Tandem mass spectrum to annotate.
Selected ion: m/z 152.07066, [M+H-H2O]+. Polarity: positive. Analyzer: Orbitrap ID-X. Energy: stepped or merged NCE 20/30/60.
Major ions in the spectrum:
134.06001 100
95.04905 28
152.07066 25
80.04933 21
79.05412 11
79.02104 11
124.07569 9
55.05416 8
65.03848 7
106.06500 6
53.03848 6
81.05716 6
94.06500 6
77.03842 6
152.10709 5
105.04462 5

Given [M+H-H2O]+, one obtains M = 152.07066 + 17.0033 = 169.0739 Da.
5 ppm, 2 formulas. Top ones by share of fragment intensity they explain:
C8H11NO3 +0.3 ppm, 93%
Fragment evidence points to C8H11NO3; deviation +0.3 ppm, 4 rings plus double bonds.
Interpreting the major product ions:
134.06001 C8H8NO+, loss of water (H2O)
124.07569 C7H10NO+, loss of carbon monoxide (CO)
106.06500 C7H8N+, loss of CH2O2
94.06500 C6H8N+, loss of C2H2O2
81.05716 C5H7N+, loss of C3H3O2
80.04933 C5H6N+, loss of C3H4O2
NP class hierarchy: Alkaloids; Nicotinic acid alkaloids
Which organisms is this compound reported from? Homo sapiens, Escherichia coli
Identity: pyridoxine, C8H11NO3, structure Oc1c(C)ncc(CO)c1CO.
